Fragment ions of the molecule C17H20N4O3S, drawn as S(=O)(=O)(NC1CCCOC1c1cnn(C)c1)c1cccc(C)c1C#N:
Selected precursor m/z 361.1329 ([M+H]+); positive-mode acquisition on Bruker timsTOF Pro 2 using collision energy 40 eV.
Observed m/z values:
M (5-30%): m/z 70.0654 [C4H8N+]; 80.0497 [C5H6N+]; 83.0606 [C4H7N2+]; 95.0611 [C5H7N2+]; 109.0765 [C6H9N2+]; 116.0504 [C8H6N+]; 136.0873 [C7H10N3+]; 137.0712 [C7H9N2O+]; 137.0953; 233.0381 [C11H9N2O2S+]
S (>30%): m/z 98.0606 [C5H8NO+]; 165.1030 [C9H13N2O+]
CCS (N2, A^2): 178.2
